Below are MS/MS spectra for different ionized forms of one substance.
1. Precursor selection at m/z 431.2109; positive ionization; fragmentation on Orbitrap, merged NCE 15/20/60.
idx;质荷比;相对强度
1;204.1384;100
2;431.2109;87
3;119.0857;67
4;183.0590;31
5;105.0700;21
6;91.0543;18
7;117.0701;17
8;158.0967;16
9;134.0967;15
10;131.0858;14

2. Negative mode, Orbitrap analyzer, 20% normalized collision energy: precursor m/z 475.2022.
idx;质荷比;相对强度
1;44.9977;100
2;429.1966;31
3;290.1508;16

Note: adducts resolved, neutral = 430.2036 from 431.2109 as [M+H]+, 430.2040 from 475.2022 as [M+HCOO]-.
FORMULA	C22H30N4O3S
FRAGMENTS	from the [M+H]+ precursor, 204.1384 C13H18NO+, 183.0590 C8H11N2OS+, 119.0857 C9H11+, 105.0700 C8H9+, 91.0543 C7H7+
SMILES	Cc1ccc(C(CN2CCOCC2)NC(=O)C(=O)NCCc2sc(C)nc2C)cc1
